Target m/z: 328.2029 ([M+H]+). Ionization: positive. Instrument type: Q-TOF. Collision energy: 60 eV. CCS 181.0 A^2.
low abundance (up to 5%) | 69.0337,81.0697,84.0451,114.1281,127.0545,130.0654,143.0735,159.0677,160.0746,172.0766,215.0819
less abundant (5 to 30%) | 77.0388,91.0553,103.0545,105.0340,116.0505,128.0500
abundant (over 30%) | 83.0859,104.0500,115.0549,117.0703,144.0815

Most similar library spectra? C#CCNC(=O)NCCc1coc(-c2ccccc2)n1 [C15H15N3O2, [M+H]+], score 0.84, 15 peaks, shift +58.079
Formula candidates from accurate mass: C19H25N3O2 (+2.9 ppm), C13H27F2N3O4 (-4.1 ppm), C11H29N5O4S (+4.9 ppm), C14H25F4N3O (+6.9 ppm), C16H26F5N (-8.9 ppm); 27 CHNOPSFCl formulas within 10 ppm
Formula: C19H25N3O2
Rings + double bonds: 9
Connectivity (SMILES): CN(C(=O)NCCc1coc(-c2ccccc2)n1)C1CCCCC1
